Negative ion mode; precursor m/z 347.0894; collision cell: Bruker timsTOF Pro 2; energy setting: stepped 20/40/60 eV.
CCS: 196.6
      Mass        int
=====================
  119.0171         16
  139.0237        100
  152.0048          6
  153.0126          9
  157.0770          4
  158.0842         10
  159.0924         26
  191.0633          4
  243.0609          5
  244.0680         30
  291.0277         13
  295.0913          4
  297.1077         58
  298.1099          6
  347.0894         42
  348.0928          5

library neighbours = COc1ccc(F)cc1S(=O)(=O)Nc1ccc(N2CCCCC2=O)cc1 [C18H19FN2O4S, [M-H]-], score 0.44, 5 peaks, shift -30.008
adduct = [M-H]-
candidate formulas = C11H17ClF4N4O2 (-2.7 ppm), C14H21FN2O3S2 (-3.1 ppm), C11H22F2N2O4S2 (-6.4 ppm); 108 CHNOPSFCl formulas within 10 ppm
formula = C14H21FN2O3S2
groups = aniline nitrogen, sulfonamide, benzene ring
smiles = O=S(=O)(CCCCF)Nc1ccc(N=S2(=O)CCCC2)cc1
name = 4-fluoro-N-{4-[(1-oxo-1lambda6-thiolan-1-ylidene)amino]phenyl}butane-1-sulfonamide
